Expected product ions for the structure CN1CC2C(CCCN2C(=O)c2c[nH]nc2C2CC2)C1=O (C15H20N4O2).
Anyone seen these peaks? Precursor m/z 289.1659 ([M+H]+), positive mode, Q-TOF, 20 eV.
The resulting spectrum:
107.061 6 C6H7N2+
135.056 100 C7H7N2O+
155.118 12 C8H15N2O+
289.166 19 C15H21N4O2+
CCS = 168.9
